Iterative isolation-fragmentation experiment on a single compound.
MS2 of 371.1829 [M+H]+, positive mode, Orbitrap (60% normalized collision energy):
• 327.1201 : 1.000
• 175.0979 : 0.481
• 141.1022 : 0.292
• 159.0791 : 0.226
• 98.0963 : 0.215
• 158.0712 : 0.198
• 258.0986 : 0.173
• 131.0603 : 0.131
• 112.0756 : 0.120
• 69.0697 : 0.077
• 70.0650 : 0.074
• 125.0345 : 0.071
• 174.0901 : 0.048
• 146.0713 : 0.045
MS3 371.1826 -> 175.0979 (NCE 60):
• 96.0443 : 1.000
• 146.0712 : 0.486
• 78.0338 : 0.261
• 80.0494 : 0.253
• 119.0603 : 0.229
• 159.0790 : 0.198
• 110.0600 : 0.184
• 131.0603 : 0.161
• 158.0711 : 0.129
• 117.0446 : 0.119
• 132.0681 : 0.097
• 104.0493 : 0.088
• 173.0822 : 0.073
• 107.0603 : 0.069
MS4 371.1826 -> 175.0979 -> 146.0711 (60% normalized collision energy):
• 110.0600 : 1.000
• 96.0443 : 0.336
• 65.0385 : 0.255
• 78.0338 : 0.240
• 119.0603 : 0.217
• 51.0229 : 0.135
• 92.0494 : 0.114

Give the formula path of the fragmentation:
C18H23N6O3+ -(C9H12N2O3)-> C9H11N4+ -(CH3N)-> C8H8N3+
{"formula": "C18H22N6O3", "smiles": "CCC1(CC)NC(=O)N(CC(=O)NCc2ccnc(-n3ccnc3)c2)C1=O"}
